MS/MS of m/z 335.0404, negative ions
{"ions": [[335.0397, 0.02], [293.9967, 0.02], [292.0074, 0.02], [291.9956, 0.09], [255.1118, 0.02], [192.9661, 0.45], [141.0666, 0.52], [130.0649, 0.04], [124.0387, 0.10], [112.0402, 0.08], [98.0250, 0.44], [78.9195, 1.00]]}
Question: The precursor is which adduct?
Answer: [M-H]-
Question: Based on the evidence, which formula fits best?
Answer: C15H17BrN2O2
Question: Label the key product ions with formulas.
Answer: 291.9956 C13H11BrNO2-; 192.9661 C9H6Br-; 141.0666 C6H9N2O2-; 130.0649 C9H8N-; 124.0387 C6H6NO2-; 112.0402 C5H6NO2-; 98.0250 C4H4NO2-; 78.9195 Br-
Question: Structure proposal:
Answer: CN1CC(C(=O)NC2CCc3c(Br)cccc32)CC1=O
Question: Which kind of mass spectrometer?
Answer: Bruker timsTOF Pro 2
Question: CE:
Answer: 40 eV
Question: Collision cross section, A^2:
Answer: 174.4
